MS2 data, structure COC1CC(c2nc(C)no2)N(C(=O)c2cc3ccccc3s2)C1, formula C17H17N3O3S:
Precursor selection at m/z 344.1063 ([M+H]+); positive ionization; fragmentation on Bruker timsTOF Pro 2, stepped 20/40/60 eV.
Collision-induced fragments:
'89.0390': 13, '133.0115': 21 [C8H5S+], '161.0063': 100 [C9H5OS+]
'163.0033': 5, '260.0738': 5 [C14H14NO2S+], '344.1067': 6 [C17H18N3O3S+]
CCS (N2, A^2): 177.0
